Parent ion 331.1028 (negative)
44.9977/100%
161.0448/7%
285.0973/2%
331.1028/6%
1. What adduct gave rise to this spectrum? [M+HCOO]-
2. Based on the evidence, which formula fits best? C13H18O7
3. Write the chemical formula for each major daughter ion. 161.0448 C6H9O5-, 44.9977 CHO2-
4. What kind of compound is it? Organic oxygen compounds > Organooxygen compounds
5. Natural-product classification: Shikimates and Phenylpropanoids > Phenylpropanoids (C6-C3)
6. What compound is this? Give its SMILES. COc1ccc(OC2OC(CO)C(O)C(O)C2O)cc1
7. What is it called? Methylarbutin
8. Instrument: Orbitrap ID-X
9. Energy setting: NCE 15
